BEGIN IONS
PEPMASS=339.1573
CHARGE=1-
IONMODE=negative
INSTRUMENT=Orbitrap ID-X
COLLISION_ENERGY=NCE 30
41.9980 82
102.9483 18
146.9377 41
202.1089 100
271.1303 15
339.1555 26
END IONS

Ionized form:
[M-H]-
Q: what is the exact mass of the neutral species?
340.1648
Best-fit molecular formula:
C17H20N6O2
Resolved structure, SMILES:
Cc1cc(C)n(-c2cc(NCCNC(=O)c3ccco3)nc(C)n2)n1
